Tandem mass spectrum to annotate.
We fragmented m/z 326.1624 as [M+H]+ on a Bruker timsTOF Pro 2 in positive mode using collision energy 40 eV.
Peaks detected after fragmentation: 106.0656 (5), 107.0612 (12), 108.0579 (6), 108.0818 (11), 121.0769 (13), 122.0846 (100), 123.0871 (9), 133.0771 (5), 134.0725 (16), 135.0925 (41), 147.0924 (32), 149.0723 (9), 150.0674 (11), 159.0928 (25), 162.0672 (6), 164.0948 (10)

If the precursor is [M+H]+, then M = 326.1624 - 1.0073 = 325.1551 Da.
At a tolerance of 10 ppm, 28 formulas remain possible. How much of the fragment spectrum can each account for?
C14H20FN5O3 +0.3 ppm, 97%
C17H19N5O2 +3.8 ppm, 97%
C12H20ClN9 +6.5 ppm, 95%
C14H23N5O2S -6.5 ppm, 97%
Coverage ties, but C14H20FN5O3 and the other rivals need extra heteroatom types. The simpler C17H19N5O2 is right (+3.8 ppm; RDBE 11).
Main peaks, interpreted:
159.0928 C10H11N2+, loss of C7H9N3O2
147.0924 C9H11N2+, loss of C8H9N3O2
135.0925 C8H11N2+, loss of C9H9N3O2
134.0725 C7H8N3+, loss of C10H12N2O2
122.0846 C7H10N2+, loss of C10H10N3O2
We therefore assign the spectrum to CC(=O)Nc1ccc(C)cc1NCc1cc(-c2cnn(C)c2)no1, a compound of formula C17H19N5O2.
